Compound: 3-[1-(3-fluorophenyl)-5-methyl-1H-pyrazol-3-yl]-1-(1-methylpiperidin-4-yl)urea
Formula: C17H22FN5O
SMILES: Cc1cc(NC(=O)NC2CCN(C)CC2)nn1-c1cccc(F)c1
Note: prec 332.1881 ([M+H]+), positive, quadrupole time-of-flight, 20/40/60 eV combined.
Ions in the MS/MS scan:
```
332.189:24.2
218.073:100.0
192.094:5.1
175.067:3.5
151.068:2.5
150.061:4.4
149.054:5.3
148.056:7.6
141.103:4.8
135.048:5.7
115.123:10.3
98.097:7.1
```
